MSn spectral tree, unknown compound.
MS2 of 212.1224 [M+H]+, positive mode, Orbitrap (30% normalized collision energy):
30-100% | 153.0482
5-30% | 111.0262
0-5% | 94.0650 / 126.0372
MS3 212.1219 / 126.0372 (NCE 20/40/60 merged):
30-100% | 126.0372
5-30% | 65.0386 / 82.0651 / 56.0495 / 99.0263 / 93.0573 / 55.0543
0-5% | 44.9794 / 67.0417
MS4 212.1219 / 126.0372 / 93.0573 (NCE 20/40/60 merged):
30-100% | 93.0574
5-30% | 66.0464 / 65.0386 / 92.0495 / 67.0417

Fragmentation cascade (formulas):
C10H18N3S+, minus C4H10N2 gives C6H8NS+, minus HS gives C6H7N+
{"formula": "C10H17N3S", "smiles": "CCCNC1CCc2nc(N)sc2C1"}
